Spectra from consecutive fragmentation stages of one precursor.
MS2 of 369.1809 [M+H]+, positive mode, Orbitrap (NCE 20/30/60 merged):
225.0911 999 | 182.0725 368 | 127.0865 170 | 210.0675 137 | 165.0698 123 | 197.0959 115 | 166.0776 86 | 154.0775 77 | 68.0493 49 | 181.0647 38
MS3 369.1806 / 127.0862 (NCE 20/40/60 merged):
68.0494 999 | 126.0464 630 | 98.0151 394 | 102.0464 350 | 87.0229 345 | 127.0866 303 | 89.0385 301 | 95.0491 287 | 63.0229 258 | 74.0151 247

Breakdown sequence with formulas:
C21H25N2O4+, minus C15H14O3 gives C6H11N2O+
Deduce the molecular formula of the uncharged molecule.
C21H24N2O4
Structure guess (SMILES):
COc1ccc(-c2ccccc2C)c(C(=O)N2CC(O)C(CC(N)=O)C2)c1
